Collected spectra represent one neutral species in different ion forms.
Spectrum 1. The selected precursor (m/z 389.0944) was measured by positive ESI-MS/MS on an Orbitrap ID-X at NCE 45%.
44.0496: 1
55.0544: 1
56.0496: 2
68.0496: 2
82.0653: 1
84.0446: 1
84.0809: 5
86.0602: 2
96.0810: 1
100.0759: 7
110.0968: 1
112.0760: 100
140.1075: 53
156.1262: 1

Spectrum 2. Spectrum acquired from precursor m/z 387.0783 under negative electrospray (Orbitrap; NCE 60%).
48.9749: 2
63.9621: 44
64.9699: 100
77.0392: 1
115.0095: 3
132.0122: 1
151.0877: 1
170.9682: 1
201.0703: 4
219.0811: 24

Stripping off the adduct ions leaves 388.0871 from 389.0944 as [M+H]+; 388.0856 from 387.0783 as [M-H]-.
Which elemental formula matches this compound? C16H21ClN2O5S
Major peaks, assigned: from the [M+H]+ precursor, 140.1075 C8H14NO+; 112.0760 C6H10NO+; 100.0759 C5H10NO+; 84.0809 C5H10N+
Compound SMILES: Cc1c(Cl)cc(C(=O)O)cc1S(=O)(=O)NCC1(N2CCOCC2)CC1
